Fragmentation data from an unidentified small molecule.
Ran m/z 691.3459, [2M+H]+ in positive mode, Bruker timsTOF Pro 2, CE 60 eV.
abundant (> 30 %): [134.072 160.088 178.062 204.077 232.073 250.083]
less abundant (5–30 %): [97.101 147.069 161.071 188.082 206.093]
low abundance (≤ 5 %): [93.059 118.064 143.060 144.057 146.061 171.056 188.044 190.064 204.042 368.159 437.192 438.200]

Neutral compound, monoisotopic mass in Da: 345.1689
Fragment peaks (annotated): 250.083 C11H12N3O4+, 232.073 C11H10N3O3+, 204.077 C10H10N3O2+, 178.062 C8H8N3O2+, 134.072 C7H8N3+
Assigned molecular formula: C18H23N3O4
Molecular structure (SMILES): CC1CCCC(OC(C)C(=O)Nc2cccc(-c3noc(=O)[nH]3)c2)C1
